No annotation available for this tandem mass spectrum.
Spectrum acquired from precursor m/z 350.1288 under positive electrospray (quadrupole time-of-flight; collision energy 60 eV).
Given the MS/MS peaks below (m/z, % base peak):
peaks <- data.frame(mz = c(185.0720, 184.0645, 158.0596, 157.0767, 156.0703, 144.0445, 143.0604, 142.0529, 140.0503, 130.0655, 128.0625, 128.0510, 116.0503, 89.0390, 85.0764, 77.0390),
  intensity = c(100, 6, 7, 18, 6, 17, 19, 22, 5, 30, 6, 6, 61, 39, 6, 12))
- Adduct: [M+H]+
- Which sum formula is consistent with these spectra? C15H19N5O3S
- Structure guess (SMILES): Cc1cc(C(=O)N2CCN(S(N)(=O)=O)CC2)nn1-c1ccccc1
